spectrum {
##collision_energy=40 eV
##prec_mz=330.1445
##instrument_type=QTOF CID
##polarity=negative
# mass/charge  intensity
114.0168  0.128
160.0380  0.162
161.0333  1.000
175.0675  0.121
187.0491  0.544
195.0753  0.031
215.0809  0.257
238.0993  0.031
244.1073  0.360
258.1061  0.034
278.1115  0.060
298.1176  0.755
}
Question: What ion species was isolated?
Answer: [M-H]-
Question: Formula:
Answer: C15H20F3N3O2
Question: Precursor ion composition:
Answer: C15H19F3N3O2-
Question: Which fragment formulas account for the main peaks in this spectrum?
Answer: 298.1176 C14H15F3N3O-; 244.1073 C11H13F3N3-; 215.0809 C10H10F3N2-; 187.0491 C8H6F3N2-; 161.0333 C6H4F3N2-
Question: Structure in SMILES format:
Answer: COCCC(=O)N1CCC(Nc2ccc(C(F)(F)F)cn2)CC1
Question: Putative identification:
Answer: 3-methoxy-1-(4-{[5-(trifluoromethyl)pyridin-2-yl]amino}piperidin-1-yl)propan-1-one
